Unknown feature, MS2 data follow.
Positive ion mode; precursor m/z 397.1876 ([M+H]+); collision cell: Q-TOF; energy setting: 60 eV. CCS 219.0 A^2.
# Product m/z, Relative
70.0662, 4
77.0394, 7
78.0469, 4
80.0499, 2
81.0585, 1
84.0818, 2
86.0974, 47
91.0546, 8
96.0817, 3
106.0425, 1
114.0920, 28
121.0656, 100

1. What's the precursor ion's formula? C21H25N4O4+
2. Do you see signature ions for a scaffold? 121.0656 = methoxybenzyl, 91.0546 = benzyl/tropylium, 77.0394 = phenyl
3. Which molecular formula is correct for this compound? C21H24N4O4
4. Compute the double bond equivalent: 12
5. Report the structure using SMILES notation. COc1ccc(COc2ccc(-c3noc(C4CN(C)CC(C)O4)n3)cn2)cc1
